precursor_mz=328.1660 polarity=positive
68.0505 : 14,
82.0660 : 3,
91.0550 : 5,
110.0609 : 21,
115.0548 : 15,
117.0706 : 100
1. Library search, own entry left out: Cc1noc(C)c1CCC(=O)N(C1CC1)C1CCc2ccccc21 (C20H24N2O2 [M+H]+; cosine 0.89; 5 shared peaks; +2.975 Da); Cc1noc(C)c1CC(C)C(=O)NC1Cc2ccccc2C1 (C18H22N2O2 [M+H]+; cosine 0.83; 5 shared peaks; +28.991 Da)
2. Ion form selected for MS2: [M+H]+
3. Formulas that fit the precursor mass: C18H21N3O3 (+1.3 ppm), C18H21F4N (-7.0 ppm), C15H25N3O3S (-9.0 ppm); 36 CHNOPSFCl formulas within 10 ppm
4. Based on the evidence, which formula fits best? C18H21N3O3
5. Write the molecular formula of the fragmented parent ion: C18H22N3O3+
6. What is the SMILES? Cc1noc(C)c1CN(C)C(=O)C(=O)NC1CCc2ccccc21
7. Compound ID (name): N'-(2,3-dihydro-1H-inden-1-yl)-N-[(3,5-dimethyl-1,2-oxazol-4-yl)methyl]-N-methylethanediamide
8. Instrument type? Bruker timsTOF Pro 2
9. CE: 40 eV
10. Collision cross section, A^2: 173.6
